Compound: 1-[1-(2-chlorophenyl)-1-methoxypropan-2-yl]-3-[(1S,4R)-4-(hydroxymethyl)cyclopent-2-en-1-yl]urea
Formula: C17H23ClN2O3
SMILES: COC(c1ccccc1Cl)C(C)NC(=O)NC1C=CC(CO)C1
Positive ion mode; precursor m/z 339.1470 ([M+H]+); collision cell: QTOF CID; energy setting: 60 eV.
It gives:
Intense (>30%): [77.039 79.055 115.055 116.062 117.058 132.081 168.058]
Moderate (5-30%): [125.016 151.031 153.034]
